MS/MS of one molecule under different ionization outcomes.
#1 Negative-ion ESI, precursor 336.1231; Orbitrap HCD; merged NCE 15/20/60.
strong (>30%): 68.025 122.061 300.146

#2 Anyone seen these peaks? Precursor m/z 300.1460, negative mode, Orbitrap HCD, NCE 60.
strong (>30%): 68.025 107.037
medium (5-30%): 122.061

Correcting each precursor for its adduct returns 301.1537 from 336.1231 as [M+Cl]-, 301.1533 from 300.1460 as [M-H]-.
1. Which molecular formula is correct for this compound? C15H19N5O2
2. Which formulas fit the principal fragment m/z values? from the [M-H]- precursor, 122.061 C7H8NO-, 68.025 C2H2N3-
3. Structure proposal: C(=O)(Nc1cccc(OC)c1)N1CCCC1Cn1cncn1
